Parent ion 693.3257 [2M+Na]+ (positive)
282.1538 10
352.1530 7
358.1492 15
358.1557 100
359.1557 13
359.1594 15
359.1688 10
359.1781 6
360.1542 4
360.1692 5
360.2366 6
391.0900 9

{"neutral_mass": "335.1667", "formula": "C17H25N3O2S", "instrument": "Bruker timsTOF Pro 2", "collision_energy": "stepped 20/40/60 eV"}
